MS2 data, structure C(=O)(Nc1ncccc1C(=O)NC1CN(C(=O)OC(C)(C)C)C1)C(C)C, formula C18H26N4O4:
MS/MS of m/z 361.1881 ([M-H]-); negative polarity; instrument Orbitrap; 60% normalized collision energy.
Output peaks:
41.9979 999
57.0339 526
73.0651 164
93.0449 156
118.0400 310
160.0503 59
162.0659 226
187.0610 93
188.0814 153
